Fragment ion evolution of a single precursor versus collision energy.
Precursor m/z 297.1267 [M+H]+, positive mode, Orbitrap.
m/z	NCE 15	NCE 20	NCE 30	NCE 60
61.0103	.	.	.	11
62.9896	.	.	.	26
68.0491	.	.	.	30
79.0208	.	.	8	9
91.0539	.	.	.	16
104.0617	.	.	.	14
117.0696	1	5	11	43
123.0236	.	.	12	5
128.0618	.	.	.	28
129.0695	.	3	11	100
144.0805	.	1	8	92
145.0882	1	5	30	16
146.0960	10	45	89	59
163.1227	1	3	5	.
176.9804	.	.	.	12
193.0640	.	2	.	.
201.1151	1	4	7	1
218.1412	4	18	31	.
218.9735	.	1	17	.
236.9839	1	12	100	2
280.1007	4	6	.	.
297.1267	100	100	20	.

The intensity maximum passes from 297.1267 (C14H21N2O3S+) at low energy to 129.0695 (C10H9+) at high energy.
Q: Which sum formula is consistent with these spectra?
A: C14H20N2O3S
Q: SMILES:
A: CC(C(=O)N1CC(N)C(c2ccccc2)C1)S(C)(=O)=O
